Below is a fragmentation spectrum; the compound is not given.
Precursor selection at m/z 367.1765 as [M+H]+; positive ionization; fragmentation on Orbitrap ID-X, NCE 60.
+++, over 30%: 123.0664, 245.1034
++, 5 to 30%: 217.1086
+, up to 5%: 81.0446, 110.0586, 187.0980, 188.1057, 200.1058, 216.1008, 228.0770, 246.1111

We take [M+H]+, so the intact neutral weighs 367.1765 - 1.0073 = 366.1692 Da.
Of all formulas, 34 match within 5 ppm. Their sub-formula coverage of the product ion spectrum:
C20H22N4O3 +0.1 ppm, 100%
C13H22N10OS -1.8 ppm, 100%
C15H23ClN8O +2.4 ppm, 100%
C14H23N8O2P +2.9 ppm, 100%
Candidate C20H22N4O3 preferred (+0.1 ppm, RDBE 12); candidates such as C13H22N10OS achieve the same coverage only with more heteroatom kinds.
What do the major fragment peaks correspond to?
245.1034 C12H13N4O2+, loss of C8H10O
217.1086 C11H13N4O+, loss of C9H10O2
123.0664 C5H7N4+, loss of C15H16O3
Fragments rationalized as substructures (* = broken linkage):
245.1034 *Oc1ccc(Cc2cnc(N)nc2N)cc1OC
123.0664 *Cc1cnc(N)nc1N
To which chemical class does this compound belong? Benzenoids > Phenol ethers > Anisoles
Confirmed: COc1ccc(COc2ccc(Cc3cnc(N)nc3N)cc2OC)cc1 (C20H22N4O3).
